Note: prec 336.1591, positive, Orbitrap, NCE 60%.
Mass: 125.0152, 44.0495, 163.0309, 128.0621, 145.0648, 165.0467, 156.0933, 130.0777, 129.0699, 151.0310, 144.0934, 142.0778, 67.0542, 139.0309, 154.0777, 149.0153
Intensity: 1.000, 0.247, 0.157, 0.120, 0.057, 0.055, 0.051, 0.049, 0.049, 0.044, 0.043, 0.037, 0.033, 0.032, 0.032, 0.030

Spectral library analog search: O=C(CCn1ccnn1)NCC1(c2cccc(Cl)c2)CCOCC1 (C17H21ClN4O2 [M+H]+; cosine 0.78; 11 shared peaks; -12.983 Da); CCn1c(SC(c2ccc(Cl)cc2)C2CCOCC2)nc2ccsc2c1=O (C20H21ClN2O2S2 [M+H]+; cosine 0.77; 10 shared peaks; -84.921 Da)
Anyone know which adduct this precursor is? [M+H]+
Candidate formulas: C13H25N3O5S (+1.0 ppm), C16H22ClN5O (+1.6 ppm), C8H20F3N7O4 (-3.2 ppm), C10H23F2N3O7 (+4.2 ppm); 22 CHNOPSFCl formulas within 5 ppm
Assigned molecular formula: C16H22ClN5O
Top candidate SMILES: CC(NCC1(c2ccc(Cl)cc2)CCOCC1)c1nnnn1C
